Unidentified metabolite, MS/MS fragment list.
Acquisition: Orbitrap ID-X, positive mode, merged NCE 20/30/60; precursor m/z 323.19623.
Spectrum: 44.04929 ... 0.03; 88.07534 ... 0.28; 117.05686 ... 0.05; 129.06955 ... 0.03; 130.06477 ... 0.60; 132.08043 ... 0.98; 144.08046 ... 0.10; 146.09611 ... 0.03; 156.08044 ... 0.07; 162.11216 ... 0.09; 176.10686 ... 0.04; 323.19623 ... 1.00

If [M+H]+ is correct, the neutral compound is 323.19623 - 1.0073 = 322.1890 Da.
Even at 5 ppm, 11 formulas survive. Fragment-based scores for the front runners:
C17H26N2O4 -0.9 ppm, 97%
C11H27N6O3P +2.3 ppm, 17%
C18H27FN2S +3.3 ppm, 82%
C10H23FN8O3 +3.8 ppm, 24%
Peak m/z 88.07534 is consistent with C4H10NO+, a subformula of C17H26N2O4 but not of C18H27FN2S.
Of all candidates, C17H26N2O4 explains the product ions best (-0.9 ppm, RDBE 6).
Product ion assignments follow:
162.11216 C7H16NO3+, loss of C10H11NO
156.08044 C11H10N+, loss of C6H17NO4
144.08046 C10H10N+, loss of C7H17NO4
132.08043 C9H10N+, loss of C8H17NO4
130.06477 C9H8N+, loss of C8H19NO4
117.05686 C8H7N+, loss of C9H20NO4
88.07534 C4H10NO+, loss of C13H17NO3
This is 1-[(2-HYDROXY-3-METHOXYPROPYL)(2-HYDROXYETHYL)AMINO]-3-(1H-INDOL-1-YL)PROPAN-2-OL (C17H26N2O4): C(O)(COC)CN(CCO)CC(O)Cn1ccc2ccccc21
